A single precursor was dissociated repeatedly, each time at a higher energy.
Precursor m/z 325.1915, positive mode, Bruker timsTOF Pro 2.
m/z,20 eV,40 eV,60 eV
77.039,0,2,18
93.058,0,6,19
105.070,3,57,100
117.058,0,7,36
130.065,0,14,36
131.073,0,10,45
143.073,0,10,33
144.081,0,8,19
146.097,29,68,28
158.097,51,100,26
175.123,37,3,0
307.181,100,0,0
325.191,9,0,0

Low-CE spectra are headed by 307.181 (C20H23N2O+); high-CE spectra are headed by 105.070 (C8H9+).
- Note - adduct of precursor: [M+H]+
- State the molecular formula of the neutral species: C20H24N2O2
- Annotated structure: CC(C(=O)N1CCC(O)(Cc2ccccn2)CC1)c1ccccc1
- Compound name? (2R)-1-{4-hydroxy-4-[(pyridin-2-yl)methyl]piperidin-1-yl}-2-phenylpropan-1-one
